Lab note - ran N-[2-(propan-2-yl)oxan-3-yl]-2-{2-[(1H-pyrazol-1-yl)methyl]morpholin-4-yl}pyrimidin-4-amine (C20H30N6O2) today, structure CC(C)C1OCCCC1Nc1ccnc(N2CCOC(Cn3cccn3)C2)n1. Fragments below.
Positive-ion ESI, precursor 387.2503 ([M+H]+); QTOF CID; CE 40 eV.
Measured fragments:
71.050 | 13% = C4H7O+
107.061 | 57% = C6H7N2+
109.102 | 7% = C8H13+
125.071 | 80% = C6H9N2O+
127.112 | 11% = C8H15O+
137.083 | 38% = C6H9N4+
149.083 | 9% = C7H9N4+
151.098 | 3% = C7H11N4+
155.093 | 3%
193.109 | 47% = C9H13N4O+
261.146 | 64% = C12H17N6O+
263.187 | 29% = C14H23N4O+
275.187 | 4% = C15H23N4O+
281.198 | 10% = C14H25N4O2+
319.213 | 53% = C17H27N4O2+
387.251 | 100% = C20H31N6O2+
